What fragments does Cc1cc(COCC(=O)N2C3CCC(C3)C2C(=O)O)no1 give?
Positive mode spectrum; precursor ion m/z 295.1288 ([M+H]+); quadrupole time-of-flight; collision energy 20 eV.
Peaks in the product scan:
strong [above 30% of base peak]: 126.0559 [C6H8NO2+]; 154.0508 [C7H8NO3+]; 295.1293 [C14H19N2O5+]
medium [5-30%]: 96.0449 [C5H6NO+]; 96.0813 [C6H10N+]; 249.1247 [C13H17N2O3+]
weak [below 5%]: 212.0929 [C10H14NO4+]
CCS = 164.9
